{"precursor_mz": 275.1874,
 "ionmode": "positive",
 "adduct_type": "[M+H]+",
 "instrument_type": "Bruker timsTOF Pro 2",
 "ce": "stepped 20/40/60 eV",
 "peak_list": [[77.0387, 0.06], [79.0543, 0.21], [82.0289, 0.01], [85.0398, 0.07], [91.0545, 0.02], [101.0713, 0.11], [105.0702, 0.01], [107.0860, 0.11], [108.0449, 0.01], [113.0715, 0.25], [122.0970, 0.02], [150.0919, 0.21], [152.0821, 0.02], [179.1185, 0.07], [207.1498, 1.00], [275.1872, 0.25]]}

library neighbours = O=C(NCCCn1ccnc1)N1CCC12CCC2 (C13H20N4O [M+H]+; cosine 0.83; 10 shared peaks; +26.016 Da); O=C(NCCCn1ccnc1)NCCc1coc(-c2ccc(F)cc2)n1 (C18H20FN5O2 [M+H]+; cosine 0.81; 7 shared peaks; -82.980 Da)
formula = C15H22N4O
precursor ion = C15H23N4O+
smiles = O=C(NCCCn1ccnc1)N1CC2C3CCC(C3)C21
